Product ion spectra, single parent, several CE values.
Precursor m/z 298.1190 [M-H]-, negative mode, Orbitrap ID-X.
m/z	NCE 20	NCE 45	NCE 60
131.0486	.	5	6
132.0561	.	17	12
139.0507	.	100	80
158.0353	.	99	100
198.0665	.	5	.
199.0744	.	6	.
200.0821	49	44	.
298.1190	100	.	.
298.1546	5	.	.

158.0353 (C8H4N3O-) becomes the base peak at high energy, while 298.1190 (C16H16N3O3-) holds that role at low energy.
From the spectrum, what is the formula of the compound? C16H17N3O3
Write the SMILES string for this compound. o1nc(-c2cccc(NC(=O)C3CC3)c2)nc1C1CCCO1
